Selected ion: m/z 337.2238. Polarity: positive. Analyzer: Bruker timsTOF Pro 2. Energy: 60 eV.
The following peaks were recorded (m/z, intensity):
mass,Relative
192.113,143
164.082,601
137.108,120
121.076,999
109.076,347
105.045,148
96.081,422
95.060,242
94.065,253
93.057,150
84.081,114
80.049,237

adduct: [M+H]+
formula: C17H28N4O3
smiles: COC1(CO)CCCN(C(=O)NCc2c(C3CCC3)cnn2C)C1
name: N-[(4-cyclobutyl-1-methyl-1H-pyrazol-5-yl)methyl]-3-(hydroxymethyl)-3-methoxypiperidine-1-carboxamide
